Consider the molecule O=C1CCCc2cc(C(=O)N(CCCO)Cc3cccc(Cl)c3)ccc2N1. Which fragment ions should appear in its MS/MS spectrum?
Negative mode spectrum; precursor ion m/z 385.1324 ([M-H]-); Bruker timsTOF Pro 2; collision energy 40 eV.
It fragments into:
{118.0659[4] <C8H8N->;159.0683[11];160.0774[100] <C10H10NO->;162.0564[3] <C9H8NO2->;166.0081[5] <C8H5ClNO->;188.0715[10] <C11H10NO2->;201.0672[7] <C11H9N2O2->;204.0658[12] <C11H10NO3->;204.0714[3];216.1012[4] <C13H14NO2->;229.0978[19] <C13H13N2O2->;285.0795[3] <C16H14ClN2O->;327.0910[70] <C18H16ClN2O2->;343.1188[3] <C19H20ClN2O2->}
